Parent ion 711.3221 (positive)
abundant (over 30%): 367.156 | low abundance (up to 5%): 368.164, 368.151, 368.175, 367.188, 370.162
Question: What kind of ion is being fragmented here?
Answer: [2M+Na]+
Question: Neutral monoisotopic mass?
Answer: 344.1671
Question: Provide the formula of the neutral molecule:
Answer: C18H24N4OS
Question: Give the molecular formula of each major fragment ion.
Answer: 367.156 C18H24N4NaOS+
Question: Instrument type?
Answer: Bruker timsTOF Pro 2
Question: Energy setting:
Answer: 20 eV
Question: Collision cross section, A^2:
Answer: 265.8
